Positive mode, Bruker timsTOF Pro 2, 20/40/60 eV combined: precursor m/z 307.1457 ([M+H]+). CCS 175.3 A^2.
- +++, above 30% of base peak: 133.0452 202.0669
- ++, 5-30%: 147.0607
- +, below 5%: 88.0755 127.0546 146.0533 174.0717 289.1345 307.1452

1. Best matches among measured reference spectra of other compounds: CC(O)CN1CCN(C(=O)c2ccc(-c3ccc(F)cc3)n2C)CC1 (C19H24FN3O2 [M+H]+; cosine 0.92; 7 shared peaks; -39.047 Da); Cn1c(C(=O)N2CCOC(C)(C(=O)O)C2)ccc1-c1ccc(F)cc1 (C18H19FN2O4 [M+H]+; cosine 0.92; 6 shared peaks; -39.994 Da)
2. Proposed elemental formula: C16H19FN2O3
3. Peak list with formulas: 202.0669 C12H9FNO+; 88.0755 C4H10NO+
4. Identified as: N-(1,3-dihydroxy-2-methylpropan-2-yl)-5-(4-fluorophenyl)-1-methyl-1H-pyrrole-2-carboxamide
5. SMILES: C(C)(CO)(CO)NC(=O)c1ccc(-c2ccc(F)cc2)n1C
